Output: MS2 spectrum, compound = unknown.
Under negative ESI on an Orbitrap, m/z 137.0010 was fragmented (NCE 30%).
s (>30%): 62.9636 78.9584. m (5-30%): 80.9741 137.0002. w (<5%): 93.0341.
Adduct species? [M-H]-
Calc. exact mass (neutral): 138.0082
What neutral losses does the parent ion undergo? C3H6O2 (C3H6O2 (methyl acetate or propionic acid)) to 62.9636
What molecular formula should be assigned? C3H7O4P
Structure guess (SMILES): OP(=O)(O)C1OC1C
Name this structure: Fosfomycin
Which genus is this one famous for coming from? Streptomyces
